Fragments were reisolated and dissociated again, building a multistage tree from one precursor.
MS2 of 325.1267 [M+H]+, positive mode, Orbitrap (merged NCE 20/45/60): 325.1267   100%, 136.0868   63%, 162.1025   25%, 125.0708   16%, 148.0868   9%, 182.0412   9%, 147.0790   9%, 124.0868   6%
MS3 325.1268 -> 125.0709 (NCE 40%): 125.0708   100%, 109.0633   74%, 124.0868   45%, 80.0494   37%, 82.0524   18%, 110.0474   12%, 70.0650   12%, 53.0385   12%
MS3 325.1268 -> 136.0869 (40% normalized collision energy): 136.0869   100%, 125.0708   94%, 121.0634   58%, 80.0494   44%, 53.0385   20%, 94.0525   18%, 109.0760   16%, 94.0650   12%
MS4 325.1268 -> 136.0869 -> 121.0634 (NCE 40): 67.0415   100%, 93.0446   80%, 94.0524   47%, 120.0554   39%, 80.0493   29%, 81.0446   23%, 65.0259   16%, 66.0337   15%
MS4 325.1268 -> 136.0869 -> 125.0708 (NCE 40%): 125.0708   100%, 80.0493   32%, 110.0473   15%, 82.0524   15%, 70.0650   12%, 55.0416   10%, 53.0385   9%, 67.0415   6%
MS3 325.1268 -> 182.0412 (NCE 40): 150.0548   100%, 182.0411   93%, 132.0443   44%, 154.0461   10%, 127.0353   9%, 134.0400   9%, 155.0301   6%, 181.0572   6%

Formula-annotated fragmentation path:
C15H16F3N4O+ -(C8H6F3NO)-> C7H10N3+ -(CH3)-> C6H7N3+
C15H16F3N4O+ -(C6H10FN3)-> C9H6F2NO+
{"formula": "C15H15F3N4O", "smiles": "CCc1cnc(N2CC(Oc3ccnc(C(F)(F)F)c3)C2)nc1"}
